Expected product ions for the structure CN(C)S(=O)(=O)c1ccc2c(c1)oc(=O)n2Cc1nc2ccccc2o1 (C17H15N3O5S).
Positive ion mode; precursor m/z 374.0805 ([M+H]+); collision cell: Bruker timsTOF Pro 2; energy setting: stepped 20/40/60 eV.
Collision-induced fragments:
77.0395 : 6% [C6H5+],
102.0346 : 3% [C7H4N+],
104.0504 : 15% [C7H6N+],
132.0453 : 77% [C8H6NO+],
184.0433 : 3%,
211.0543 : 7%,
255.0447 : 7% [C10H11N2O4S+],
265.0618 : 4% [C15H9N2O3+],
329.0232 : 8% [C15H9N2O5S+],
374.0811 : 100% [C17H16N3O5S+]
CCS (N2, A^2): 190.6
